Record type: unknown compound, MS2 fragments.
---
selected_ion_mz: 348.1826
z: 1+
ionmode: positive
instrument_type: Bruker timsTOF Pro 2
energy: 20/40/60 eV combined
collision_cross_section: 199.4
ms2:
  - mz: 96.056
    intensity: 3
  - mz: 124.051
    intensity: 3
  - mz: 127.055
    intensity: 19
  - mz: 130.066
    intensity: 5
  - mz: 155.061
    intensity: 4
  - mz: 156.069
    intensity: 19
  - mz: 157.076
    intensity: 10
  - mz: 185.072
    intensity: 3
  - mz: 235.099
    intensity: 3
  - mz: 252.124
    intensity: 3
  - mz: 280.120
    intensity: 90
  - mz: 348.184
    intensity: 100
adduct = [M+H]+
neutral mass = 347.1746
precursor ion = C20H22N5O+
fragments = 280.120 C15H14N5O+; 185.072 C11H9N2O+; 157.076 C10H9N2+; 156.069 C10H8N2+; 155.061 C10H7N2+; 130.066 C9H8N+; 96.056 C4H6N3+
formula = C20H21N5O
rdbe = 13
groups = amide, benzene ring, pyrazole
smiles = Cc1c(NC(=O)c2cnnc(-c3ccccc3)c2)cnn1C1CCCC1
